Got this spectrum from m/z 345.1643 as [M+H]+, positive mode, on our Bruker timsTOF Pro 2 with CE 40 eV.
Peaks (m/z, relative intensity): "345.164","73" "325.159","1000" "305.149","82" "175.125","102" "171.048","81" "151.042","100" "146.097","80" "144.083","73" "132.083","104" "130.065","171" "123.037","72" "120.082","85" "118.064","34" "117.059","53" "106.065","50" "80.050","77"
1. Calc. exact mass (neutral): 344.1561
2. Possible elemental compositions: C10H25ClN6O5 (-1.4 ppm), C17H18F2N6 (+2.7 ppm), C11H29ClN6S2 (-3.9 ppm); 62 CHNOPSFCl formulas within 10 ppm
3. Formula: C17H18F2N6
4. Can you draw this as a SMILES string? FC(F)c1nnc2ccc(N3CCCC(c4ccncc4)CC3)nn12
5. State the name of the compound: 1-[3-(difluoromethyl)-[1,2,4]triazolo[4,3-b]pyridazin-6-yl]-4-(pyridin-4-yl)azepane
